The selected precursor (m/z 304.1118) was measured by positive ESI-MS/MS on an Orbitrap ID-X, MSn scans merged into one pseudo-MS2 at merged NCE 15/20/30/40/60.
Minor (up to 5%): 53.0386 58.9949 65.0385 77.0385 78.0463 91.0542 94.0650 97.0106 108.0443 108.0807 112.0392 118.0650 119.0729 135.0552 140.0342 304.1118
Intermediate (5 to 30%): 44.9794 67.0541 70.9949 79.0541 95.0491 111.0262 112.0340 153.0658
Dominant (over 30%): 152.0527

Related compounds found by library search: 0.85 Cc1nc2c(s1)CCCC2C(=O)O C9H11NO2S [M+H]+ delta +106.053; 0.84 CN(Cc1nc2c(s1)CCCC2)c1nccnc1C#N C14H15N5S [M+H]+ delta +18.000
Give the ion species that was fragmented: [M+H]+
Enter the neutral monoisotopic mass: 303.1041
From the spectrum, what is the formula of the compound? C15H17N3O2S
Annotate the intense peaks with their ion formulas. 153.0658 C7H9N2O2+, 152.0527 C8H10NS+
What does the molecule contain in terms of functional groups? amide, pyridine, thiazole
Any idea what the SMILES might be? O=C(c1ccc[nH]c1=O)N(C)Cc1nc2c(s1)CCCC2
